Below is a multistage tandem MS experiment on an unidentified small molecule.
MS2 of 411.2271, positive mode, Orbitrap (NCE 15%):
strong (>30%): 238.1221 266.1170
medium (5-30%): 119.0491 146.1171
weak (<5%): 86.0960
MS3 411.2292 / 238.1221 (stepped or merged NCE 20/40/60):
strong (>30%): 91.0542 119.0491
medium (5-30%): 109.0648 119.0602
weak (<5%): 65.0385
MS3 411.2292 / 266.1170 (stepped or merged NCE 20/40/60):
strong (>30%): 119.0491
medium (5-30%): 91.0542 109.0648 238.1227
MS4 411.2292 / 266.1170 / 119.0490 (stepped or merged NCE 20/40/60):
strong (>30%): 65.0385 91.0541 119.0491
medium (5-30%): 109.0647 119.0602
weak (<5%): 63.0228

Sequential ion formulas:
C24H31N2O4+, minus C8H15NO3 gives C16H16NO+
C24H31N2O4+, minus C7H15NO2 gives C17H16NO2+, minus C9H9NO gives C8H7O+
So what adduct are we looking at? [M+H]+
What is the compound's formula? C24H30N2O4
Structure, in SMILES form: c1(C)ccc(C(=O)NC(Cc2ccccc2)C(=O)NC(CC(C)C)C(=O)OC)cc1
